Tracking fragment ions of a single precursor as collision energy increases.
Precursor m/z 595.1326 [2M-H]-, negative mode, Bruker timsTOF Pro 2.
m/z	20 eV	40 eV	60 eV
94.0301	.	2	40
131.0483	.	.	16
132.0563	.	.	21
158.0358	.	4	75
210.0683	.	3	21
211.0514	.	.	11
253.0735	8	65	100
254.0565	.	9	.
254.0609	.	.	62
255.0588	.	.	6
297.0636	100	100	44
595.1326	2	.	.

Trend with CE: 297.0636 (C14H9N4O4-) dominant early, 253.0735 (C13H9N4O2-) dominant late.
1. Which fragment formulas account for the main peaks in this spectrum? 297.0636 C14H9N4O4-, 253.0735 C13H9N4O2-, 211.0514 C12H7N2O2-, 158.0358 C8H4N3O-, 132.0563 C7H6N3-, 94.0301 C5H4NO-
2. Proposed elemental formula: C14H10N4O4
3. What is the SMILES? O=c1[nH]c(-c2ccc(NC(=O)c3ccc(O)nc3)cc2)no1
4. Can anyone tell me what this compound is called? 6-hydroxy-N-[4-(5-oxo-4,5-dihydro-1,2,4-oxadiazol-3-yl)phenyl]pyridine-3-carboxamide
